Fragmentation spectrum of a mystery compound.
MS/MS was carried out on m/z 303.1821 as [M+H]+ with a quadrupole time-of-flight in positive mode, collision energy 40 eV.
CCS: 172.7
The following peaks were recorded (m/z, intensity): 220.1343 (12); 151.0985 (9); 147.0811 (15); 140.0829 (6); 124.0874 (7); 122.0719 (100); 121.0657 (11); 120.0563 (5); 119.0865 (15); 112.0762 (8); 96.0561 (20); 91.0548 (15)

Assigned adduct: [M+H]+. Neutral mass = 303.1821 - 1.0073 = 302.1748 Da.
10 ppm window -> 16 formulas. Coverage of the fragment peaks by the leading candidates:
C9H22N10S -0.5 ppm, 100%
C16H22N4O2 +1.8 ppm, 100%
C13H23FN4O3 -2.0 ppm, 100%
C11H23ClN8 +4.6 ppm, 95%
C9H19FN10O +6.9 ppm, 100%
Candidates C16H22N4O2 and C9H22N10S explain the spectrum equally; C16H22N4O2 is correct (+1.8 ppm, RDBE 8).
Taking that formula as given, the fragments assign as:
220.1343 C13H18NO2+, loss of C3H5N3
151.0985 C7H11N4+, loss of C9H12O2
147.0811 C10H11O+, loss of C6H12N4O
122.0719 C6H8N3+, loss of C10H15NO2
121.0657 C8H9O+, loss of C8H14N4O
119.0865 C9H11+, loss of C7H12N4O2
112.0762 C6H10NO+, loss of C10H13N3O
96.0561 C4H6N3+, loss of C12H17NO2
91.0548 C7H7+, loss of C9H16N4O2
Spectrum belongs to 1-(3-methylphenoxy)-3-({5H,6H,7H,8H-[1,2,4]triazolo[1,5-a]pyridin-6-yl}amino)propan-2-ol (C16H22N4O2); structure given as Cc1cccc(OCC(O)CNC2CCc3ncnn3C2)c1.
